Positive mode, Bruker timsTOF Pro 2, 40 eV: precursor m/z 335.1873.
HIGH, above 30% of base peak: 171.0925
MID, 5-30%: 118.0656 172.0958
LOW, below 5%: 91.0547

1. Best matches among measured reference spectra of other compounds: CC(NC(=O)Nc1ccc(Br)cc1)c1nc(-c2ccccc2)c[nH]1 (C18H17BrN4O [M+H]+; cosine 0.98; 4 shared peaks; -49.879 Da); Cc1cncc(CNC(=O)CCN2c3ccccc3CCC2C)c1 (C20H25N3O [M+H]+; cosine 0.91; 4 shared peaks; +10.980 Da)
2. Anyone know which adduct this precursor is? [M+H]+
3. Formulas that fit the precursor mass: C20H22N4O (+2.0 ppm), C16H27FO6 (+2.6 ppm), C16H28ClFN2O2 (-6.9 ppm), C18H32Cl2O (-9.0 ppm); 32 CHNOPSFCl formulas within 10 ppm
4. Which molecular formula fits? C20H22N4O
5. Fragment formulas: 171.0925 C11H11N2+; 118.0656 C8H8N+; 91.0547 C7H7+
6. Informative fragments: 91.0547 = benzyl/tropylium
7. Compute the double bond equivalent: 12
8. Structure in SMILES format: CC(NC(=O)NCCc1ccccc1)c1nc(-c2ccccc2)c[nH]1
9. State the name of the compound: 3-[1-(4-phenyl-1H-imidazol-2-yl)ethyl]-1-(2-phenylethyl)urea
